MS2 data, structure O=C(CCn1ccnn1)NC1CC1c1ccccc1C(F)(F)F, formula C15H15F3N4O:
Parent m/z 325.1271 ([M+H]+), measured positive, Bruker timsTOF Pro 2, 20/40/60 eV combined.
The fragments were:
s [above 30% of base peak]: 165.0520 256.0954 185.0583 325.1281
m [5-30%]: 145.0456 164.0442 116.0627 124.0511
